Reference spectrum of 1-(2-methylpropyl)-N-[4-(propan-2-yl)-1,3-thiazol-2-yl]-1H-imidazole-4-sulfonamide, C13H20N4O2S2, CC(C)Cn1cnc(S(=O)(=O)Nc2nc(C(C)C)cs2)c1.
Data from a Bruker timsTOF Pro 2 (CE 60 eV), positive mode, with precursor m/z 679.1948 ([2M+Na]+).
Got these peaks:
m/z  Height  label
147.081  0.03
147.089  0.15  C7H12N2Na+
351.092  1.00  C13H20N4NaO2S2+
CCS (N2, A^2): 261.4
